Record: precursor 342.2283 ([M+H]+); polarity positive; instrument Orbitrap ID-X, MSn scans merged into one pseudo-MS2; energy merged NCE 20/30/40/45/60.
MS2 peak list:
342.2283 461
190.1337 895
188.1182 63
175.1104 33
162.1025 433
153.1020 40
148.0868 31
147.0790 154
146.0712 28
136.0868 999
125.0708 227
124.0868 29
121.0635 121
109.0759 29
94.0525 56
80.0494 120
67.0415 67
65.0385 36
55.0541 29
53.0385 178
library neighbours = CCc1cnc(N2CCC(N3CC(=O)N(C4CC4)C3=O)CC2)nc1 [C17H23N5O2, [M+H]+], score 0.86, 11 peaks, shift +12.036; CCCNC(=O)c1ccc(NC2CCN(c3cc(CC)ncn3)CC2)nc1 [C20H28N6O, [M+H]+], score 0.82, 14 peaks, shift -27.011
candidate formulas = C11H31N7O3S (+0.3 ppm), C19H27N5O (-1.6 ppm), C16H28FN5O2 (-4.9 ppm); 10 CHNOPSFCl formulas within 5 ppm
formula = C19H27N5O
fragments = 190.1337 C11H16N3+, 162.1025 C9H12N3+, 147.0790 C8H9N3+, 136.0868 C7H10N3+, 53.0385 C4H5+
rdbe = 9
smiles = CCc1cnc(N2CCC(COc3ccc(C(C)(C)C)nn3)C2)nc1
name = 2-(3-{[(6-tert-butylpyridazin-3-yl)oxy]methyl}pyrrolidin-1-yl)-5-ethylpyrimidine
